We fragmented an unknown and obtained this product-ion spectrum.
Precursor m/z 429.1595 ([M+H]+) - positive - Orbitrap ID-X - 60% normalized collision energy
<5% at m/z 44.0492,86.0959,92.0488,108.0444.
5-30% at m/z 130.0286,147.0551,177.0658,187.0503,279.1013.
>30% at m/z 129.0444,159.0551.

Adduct [M+H]+ -> M = 429.1595 - 1.0073 = 428.1522 Da
Taking C21H24N4O4S from the 106 candidates at 5 ppm (+0.9 ppm error, RDBE 12).
Peak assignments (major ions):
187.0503 C10H7N2O2+, loss of C11H18N2O2S
159.0551 C9H7N2O+, loss of C12H18N2O3S
147.0551 C8H7N2O+, loss of C13H18N2O3S
130.0286 C8H4NO+, loss of C13H21N3O3S
129.0444 C8H5N2+, loss of C13H20N2O4S
86.0959 C5H12N+, loss of C16H13N3O4S
44.0492 C2H6N+, loss of C19H19N3O4S
Matched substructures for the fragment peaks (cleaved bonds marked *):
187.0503 *C(=O)Cn1cnc2ccccc2c1=O
159.0551 *Cn1cnc2ccccc2c1=O
147.0551 *n1cnc2ccccc2c1=O
130.0286 *CC(=O)Nc1ccc(*)cc1
The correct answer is N-{4-[butyl(methyl)sulfamoyl]phenyl}-2-(4-oxoquinazolin-3(4H)-yl)acetamide, C21H24N4O4S, SMILES CCCCN(C)S(=O)(=O)c1ccc(NC(=O)Cn2cnc3ccccc3c2=O)cc1.
